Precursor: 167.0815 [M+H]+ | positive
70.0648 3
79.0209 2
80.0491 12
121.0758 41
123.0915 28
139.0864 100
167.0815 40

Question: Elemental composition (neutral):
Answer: C8H10N2O2
Question: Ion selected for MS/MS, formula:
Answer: C8H11N2O2+
Question: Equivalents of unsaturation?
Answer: 5
Question: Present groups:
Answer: carboxylic acid
Question: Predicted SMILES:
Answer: Cc1nc(C)c(C(=O)O)nc1C
Question: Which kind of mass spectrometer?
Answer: Orbitrap ID-X
Question: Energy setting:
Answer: 20% (normalized)
